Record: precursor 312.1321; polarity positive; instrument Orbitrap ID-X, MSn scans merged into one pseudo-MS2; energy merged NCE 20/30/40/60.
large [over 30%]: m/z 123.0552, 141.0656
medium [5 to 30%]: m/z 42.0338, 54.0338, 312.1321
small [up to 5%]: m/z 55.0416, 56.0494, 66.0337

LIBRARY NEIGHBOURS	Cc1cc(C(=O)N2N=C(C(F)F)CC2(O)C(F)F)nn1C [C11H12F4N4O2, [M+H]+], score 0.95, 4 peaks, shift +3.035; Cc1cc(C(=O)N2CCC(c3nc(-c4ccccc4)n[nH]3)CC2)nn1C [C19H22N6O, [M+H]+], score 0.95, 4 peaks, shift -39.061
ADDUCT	[M+H]+
NEUTRAL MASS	311.1245
FORMULA	C15H16F3N3O
PRECURSOR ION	C15H17F3N3O+
FRAGMENTS	123.0552 C6H7N2O+; 54.0338 C3H4N+; 42.0338 C2H4N+
SMILES	n1(C)nc(C(=O)NCCc2ccc(C(F)(F)F)cc2)cc1C
